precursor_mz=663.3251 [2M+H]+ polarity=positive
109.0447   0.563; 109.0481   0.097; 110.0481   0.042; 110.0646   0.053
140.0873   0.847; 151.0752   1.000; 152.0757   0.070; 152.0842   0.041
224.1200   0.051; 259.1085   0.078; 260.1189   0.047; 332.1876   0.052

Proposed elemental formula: C19H22FNO3
Give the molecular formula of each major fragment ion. 151.0752 C9H11O2+, 140.0873 C8H11FN+, 109.0447 C7H6F+
Any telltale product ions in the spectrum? 109.0447 = fluorobenzyl
Key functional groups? amide; methoxy; benzene ring; aryl fluoride
What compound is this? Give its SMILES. COc1ccc(CCC(=O)N(C)Cc2ccccc2F)cc1OC
Record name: 3-(3,4-dimethoxyphenyl)-N-[(2-fluorophenyl)methyl]-N-methylpropanamide
Instrument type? Bruker timsTOF Pro 2
Which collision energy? 60 eV
Collision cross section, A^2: 257.2
